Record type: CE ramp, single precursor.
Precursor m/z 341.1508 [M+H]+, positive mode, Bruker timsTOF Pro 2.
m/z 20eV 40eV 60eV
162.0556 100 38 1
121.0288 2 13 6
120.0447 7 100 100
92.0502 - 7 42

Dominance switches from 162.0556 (C9H8NO2+) to 120.0447 (C7H6NO+) across the collision energy range.
{"formula": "C19H20N2O4", "smiles": "COC(=O)C(Cc1ccccc1)NC(=O)c1ccc(NC(C)=O)cc1", "name": "methyl (2S)-2-[(4-acetamidophenyl)formamido]-3-phenylpropanoate"}
